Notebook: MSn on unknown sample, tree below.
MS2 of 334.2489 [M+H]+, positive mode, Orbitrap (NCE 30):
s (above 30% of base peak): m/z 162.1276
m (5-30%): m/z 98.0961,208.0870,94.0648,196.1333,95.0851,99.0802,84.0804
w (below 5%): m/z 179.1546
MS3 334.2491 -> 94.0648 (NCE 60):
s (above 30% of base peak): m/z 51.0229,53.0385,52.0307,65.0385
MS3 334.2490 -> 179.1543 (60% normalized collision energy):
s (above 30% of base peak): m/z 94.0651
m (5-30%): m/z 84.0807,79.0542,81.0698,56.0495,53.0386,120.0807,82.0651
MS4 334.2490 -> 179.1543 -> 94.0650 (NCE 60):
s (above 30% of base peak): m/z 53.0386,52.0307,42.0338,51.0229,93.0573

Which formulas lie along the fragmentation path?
C19H32N3O2+ -(C13H24N2O2)-> C6H8N+
C19H32N3O2+ -(C8H13NO2)-> C11H19N2+ -(C5H11N)-> C6H8N+
FORMULA	C19H31N3O2
SMILES	c1ccn(C)c1C1CCCCCN1C(=O)CNC(=O)CC(C)(C)C
